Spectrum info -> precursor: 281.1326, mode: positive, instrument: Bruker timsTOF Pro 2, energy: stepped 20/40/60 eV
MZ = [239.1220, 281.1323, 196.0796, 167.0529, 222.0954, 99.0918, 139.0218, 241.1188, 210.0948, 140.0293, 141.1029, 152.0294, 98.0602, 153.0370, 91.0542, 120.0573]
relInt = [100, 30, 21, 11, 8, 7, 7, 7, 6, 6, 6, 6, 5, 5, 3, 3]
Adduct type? [M+H]+. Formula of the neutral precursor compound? C14H20N2O2S. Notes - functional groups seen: lactam; tertiary amine; thioether; benzene ring. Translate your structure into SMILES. CSc1ccc(OCCN2CCNC(=O)CC2)cc1.
